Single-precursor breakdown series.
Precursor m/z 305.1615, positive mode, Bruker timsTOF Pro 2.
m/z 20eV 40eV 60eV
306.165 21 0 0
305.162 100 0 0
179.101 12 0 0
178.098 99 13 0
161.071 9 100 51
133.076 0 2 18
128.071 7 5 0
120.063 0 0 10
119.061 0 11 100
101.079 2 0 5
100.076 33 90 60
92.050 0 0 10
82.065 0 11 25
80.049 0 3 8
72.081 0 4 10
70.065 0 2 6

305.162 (C15H21N4O3+) rules the low-energy spectrum, and 119.061 (C7H7N2+) rules the high-energy one.
1. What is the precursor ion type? [M+H]+
2. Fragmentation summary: 178.098 C9H12N3O+; 161.071 C9H9N2O+; 133.076 C8H9N2+; 119.061 C7H7N2+; 100.076 C5H10NO+; 82.065 C5H8N+; 72.081 C4H10N+
3. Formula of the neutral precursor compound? C15H20N4O3
4. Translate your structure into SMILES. c1ccc2c(c1)[nH]c(=O)n2CCNC(=O)C1NCCOC1C
